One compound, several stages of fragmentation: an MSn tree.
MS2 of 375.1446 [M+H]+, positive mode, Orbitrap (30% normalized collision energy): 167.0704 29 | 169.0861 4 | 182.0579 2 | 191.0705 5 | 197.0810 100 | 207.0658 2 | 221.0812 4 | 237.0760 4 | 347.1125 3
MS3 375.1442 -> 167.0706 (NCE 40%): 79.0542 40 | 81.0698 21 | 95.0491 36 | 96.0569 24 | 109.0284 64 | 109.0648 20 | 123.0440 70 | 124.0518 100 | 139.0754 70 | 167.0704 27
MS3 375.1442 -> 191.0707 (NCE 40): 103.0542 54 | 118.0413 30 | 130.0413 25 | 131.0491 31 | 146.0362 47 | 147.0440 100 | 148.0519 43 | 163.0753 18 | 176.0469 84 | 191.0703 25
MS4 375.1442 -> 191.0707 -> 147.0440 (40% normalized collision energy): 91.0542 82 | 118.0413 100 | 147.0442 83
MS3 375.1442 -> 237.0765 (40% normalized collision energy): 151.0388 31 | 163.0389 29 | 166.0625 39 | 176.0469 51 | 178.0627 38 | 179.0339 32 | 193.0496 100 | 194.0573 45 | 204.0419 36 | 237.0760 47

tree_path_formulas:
C20H23O7+ -(C11H12O4)-> C9H11O3+
C20H23O7+ -(C9H12O4)-> C11H11O3+ -(C2H4O)-> C9H7O2+
C20H23O7+ -(C8H10O2)-> C12H13O5+
Question: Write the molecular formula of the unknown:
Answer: C20H22O7
Question: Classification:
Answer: Isoflavonoids / Furanoisoflavonoids
Question: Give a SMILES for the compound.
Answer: c1(OC)c(OC)c(OC)cc2c1OC1c3cc(OC)c(OC)cc3OCC21
Question: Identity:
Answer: 2,3,8,9,10-pentamethoxy-6a,11a-dihydro-6H-[1]benzofuro[3,2-c]chromene
